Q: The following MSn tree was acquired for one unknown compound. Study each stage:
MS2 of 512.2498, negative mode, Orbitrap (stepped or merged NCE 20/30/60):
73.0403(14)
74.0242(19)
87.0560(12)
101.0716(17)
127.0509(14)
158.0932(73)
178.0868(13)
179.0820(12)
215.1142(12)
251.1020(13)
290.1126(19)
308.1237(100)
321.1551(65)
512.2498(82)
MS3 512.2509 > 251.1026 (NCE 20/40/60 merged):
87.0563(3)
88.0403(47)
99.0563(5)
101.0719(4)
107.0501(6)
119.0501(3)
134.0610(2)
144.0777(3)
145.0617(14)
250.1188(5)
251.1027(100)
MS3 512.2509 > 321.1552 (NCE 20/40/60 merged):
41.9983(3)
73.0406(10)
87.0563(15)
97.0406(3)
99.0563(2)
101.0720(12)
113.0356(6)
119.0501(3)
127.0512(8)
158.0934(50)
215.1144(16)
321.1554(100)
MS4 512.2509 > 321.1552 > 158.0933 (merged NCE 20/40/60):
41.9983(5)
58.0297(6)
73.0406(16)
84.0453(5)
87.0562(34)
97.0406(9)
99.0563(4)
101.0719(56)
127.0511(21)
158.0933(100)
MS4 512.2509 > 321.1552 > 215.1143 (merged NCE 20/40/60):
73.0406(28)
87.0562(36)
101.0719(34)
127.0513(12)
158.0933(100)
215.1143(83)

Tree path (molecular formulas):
C26H34N5O6- -(C11H13NO2)-> C15H21N4O4- -(C9H9NO2)-> C6H12N3O2-
C26H34N5O6- -(C11H13NO2)-> C15H21N4O4- -(C7H6O)-> C8H15N4O3-
Question: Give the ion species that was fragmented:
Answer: [M-H]-
Question: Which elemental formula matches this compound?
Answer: C26H35N5O6
Question: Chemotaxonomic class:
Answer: Carboxylic acids and derivatives / Amino acids, peptides, and analogues
Question: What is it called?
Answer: DAMGO
Question: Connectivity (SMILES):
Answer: CC(NC(=O)C(N)Cc1ccc(O)cc1)C(=O)NCC(=O)N(C)C(Cc1ccccc1)C(=O)NCCO
